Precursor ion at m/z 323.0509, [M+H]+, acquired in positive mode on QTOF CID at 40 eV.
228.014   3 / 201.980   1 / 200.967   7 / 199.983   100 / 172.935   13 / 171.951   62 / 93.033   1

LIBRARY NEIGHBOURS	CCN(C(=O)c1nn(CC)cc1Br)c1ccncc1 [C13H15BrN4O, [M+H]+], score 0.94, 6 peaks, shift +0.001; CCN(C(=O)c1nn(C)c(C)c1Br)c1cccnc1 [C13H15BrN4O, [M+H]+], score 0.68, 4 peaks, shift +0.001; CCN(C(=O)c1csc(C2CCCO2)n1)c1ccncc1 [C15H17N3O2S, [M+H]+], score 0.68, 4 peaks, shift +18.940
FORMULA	C13H15BrN4O
FRAGMENTS	200.967 C6H6BrN2O+, 199.983 C6H7BrN3+, 172.935 C4H2BrN2O+
NAME	4-bromo-N,1-diethyl-N-(pyridin-4-yl)-1H-pyrazole-5-carboxamide
SMILES	CCN(C(=O)c1c(Br)cnn1CC)c1ccncc1
